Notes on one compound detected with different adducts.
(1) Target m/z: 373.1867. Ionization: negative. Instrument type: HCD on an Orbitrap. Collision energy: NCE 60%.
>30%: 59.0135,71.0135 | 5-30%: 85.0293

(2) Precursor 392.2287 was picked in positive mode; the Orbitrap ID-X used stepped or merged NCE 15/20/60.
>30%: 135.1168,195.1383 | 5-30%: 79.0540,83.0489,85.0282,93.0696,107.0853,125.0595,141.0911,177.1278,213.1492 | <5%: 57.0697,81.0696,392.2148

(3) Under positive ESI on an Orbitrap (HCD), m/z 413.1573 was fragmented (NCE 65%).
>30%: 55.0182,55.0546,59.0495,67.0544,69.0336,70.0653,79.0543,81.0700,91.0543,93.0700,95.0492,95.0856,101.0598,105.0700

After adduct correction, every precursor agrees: 374.1940 from 373.1867 as [M-H]-, 374.1949 from 392.2287 as [M+NH4]+, 374.1941 from 413.1573 as [M+K]+.
{"formula": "C18H30O8", "fragments": "from the [M+K]+ precursor, 91.0543 C7H7+; 81.0700 C6H9+; 79.0543 C6H7+; 67.0544 C5H7+; 59.0495 C3H7O+", "np_class": "Fatty acids / Octadecanoids", "smiles": "CCC=CCC1C(CC(=O)O)CCC1OC1OC(CO)C(O)C(O)C1O"}
